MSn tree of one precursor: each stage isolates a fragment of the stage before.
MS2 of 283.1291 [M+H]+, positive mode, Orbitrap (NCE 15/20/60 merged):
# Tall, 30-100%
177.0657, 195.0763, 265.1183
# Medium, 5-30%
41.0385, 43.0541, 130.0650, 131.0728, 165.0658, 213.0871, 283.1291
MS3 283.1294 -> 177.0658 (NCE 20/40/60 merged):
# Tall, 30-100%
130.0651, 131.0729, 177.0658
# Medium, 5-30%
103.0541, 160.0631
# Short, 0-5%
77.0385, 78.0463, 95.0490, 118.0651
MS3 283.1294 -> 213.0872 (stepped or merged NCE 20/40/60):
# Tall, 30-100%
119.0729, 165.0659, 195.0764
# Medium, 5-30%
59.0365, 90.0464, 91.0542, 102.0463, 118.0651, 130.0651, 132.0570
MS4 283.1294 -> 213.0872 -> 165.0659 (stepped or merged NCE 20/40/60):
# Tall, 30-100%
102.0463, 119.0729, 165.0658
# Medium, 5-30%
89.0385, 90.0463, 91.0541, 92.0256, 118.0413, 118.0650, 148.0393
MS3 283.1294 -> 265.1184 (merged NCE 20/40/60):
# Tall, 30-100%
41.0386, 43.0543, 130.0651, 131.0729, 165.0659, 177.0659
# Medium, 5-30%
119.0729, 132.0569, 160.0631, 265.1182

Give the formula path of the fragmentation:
C13H19N2O5+ -(C4H10O3)-> C9H9N2O2+
C13H19N2O5+ -(C4H6O)-> C9H13N2O4+ -(CH4O2)-> C8H9N2O2+
C13H19N2O5+ -(H2O)-> C13H17N2O4+
Write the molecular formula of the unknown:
C13H18N2O5
SMILES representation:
CC(C)C(=O)NC(CO)C(O)c1ccc([N+](=O)[O-])cc1
Give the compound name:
Corynecin III
